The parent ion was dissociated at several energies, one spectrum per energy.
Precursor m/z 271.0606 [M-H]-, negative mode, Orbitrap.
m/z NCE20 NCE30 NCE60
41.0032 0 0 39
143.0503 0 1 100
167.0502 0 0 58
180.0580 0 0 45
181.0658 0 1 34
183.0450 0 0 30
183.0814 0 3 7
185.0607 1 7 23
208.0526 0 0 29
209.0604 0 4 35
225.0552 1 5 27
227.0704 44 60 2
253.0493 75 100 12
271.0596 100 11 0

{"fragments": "253.0493 C15H9O4-; 227.0704 C14H11O3-; 225.0552 C14H9O3-; 209.0604 C14H9O2-; 208.0526 C14H8O2-; 181.0658 C13H9O-; 180.0580 C13H8O-; 41.0032 C2HO-", "formula": "C15H12O5", "class": "Benzene and substituted derivatives / Benzoic acids and derivatives", "np_class": "Shikimates and Phenylpropanoids / Coumarins", "smiles": "O=C1OC(c2ccc(O)cc2)Cc2cc(O)cc(O)c21", "name": "(3R)-6,8-dihydroxy-3-(4-hydroxyphenyl)-3,4-dihydroisochromen-1-one", "main_genus": "Hydrangea"}
